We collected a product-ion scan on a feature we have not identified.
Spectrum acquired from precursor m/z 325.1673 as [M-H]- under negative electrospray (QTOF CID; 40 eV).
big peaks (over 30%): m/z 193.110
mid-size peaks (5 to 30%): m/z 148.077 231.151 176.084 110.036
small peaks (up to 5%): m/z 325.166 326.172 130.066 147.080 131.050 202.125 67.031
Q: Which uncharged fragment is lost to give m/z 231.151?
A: C4H2N2O
Q: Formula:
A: C18H22N4O2
Q: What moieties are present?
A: amide; benzene ring; piperidine; pyrazole
Q: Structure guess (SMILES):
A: O=C(CCc1ccccc1)NC1CCN(C(=O)c2cc[nH]n2)CC1
